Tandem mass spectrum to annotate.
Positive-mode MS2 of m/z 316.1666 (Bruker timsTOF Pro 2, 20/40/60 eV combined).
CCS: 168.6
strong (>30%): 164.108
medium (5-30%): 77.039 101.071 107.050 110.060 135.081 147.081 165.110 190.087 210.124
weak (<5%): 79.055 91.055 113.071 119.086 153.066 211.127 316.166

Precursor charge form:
[M+H]+
Elemental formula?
C17H21N3O3
State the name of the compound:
3-methyl-N-[2-(3-methyl-1,2-oxazol-5-yl)ethyl]-2,3,4,5-tetrahydro-1,4-benzoxazepine-4-carboxamide
Suggested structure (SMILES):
Cc1cc(CCNC(=O)N2Cc3ccccc3OCC2C)on1
